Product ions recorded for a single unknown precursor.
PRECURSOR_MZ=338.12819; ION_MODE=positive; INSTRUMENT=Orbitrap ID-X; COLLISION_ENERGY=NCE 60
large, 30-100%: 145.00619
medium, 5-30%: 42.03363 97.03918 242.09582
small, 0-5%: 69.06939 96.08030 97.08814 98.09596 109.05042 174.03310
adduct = [M+H]+
formula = C14H19N5O3S
smiles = Cn1cc(S(=O)(=O)N2CCC(COc3ncccn3)CC2)cn1
